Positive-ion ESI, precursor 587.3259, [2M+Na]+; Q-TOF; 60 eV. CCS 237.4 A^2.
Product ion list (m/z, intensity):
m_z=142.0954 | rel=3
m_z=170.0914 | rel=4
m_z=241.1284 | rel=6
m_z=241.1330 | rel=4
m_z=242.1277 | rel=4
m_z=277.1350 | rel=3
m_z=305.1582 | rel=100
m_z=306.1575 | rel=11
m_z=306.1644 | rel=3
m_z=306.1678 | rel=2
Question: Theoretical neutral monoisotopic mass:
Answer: 282.1692
Question: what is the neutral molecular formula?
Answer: C13H22N4O3
Question: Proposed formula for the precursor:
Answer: C26H44N8NaO6+
Question: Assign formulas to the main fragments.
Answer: 305.1582 C13H22N4NaO3+, 241.1284 C10H17N4O3+, 170.0914 C7H12N3O2+
Question: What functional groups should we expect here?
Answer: lactam, urea, piperazine
Question: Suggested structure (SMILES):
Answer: CCN(C(=O)N1CCN2C(=O)C(=O)NCC2C1)C(C)C
